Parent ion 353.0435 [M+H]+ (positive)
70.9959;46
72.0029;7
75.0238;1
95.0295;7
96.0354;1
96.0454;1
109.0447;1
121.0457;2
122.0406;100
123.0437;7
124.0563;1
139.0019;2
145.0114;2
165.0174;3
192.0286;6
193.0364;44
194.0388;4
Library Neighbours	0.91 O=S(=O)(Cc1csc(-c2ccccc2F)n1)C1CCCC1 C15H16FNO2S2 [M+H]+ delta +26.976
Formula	C15H13FN2O3S2
Groups	sulfone, benzene ring, thiazole, aryl fluoride
Smiles	Cc1cc(CS(=O)(=O)Cc2csc(-c3ccc(F)cc3)n2)on1
Instrument	Bruker timsTOF Pro 2
Collision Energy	60 eV
Ccs	171.0
